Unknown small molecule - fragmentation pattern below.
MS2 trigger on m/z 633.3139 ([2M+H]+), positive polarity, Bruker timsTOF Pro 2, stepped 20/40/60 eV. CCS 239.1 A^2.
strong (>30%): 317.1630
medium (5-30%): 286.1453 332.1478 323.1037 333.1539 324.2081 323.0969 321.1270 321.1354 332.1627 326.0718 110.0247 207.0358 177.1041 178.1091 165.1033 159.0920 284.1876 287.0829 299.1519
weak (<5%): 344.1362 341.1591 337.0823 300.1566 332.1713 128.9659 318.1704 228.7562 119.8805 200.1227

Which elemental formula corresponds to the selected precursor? C32H41N8O6+
Assign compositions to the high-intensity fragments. 299.1519 C16H19N4O2+, 110.0247 C5H4NO2+
Give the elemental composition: C16H20N4O3
Substructure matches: carboxylic acid, amide, benzene ring
Give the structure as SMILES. CC(C)C(C)(CC(=O)O)NC(=O)c1ccc(-n2ccnn2)cc1
